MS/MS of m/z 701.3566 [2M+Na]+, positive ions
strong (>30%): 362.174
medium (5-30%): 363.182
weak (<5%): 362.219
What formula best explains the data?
C21H25NO3
Instrument:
Bruker timsTOF Pro 2
CE:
20 eV
Collision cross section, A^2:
282.3
